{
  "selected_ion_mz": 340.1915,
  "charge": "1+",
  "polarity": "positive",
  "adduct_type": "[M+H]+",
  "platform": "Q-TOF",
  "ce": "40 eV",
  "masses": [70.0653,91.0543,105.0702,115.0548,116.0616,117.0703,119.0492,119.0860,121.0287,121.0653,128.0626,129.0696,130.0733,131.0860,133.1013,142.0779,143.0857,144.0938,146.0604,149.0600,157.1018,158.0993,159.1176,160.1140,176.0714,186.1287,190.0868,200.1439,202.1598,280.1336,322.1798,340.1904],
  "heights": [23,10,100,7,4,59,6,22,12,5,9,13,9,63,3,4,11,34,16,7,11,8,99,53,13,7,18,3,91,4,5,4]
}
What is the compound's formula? C21H25NO3. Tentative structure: Cc1ccccc1C1CC(C)N(CCOc2ccccc2C(=O)O)C1. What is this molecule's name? 2-{2-[2-methyl-4-(2-methylphenyl)pyrrolidin-1-yl]ethoxy}benzoic acid.
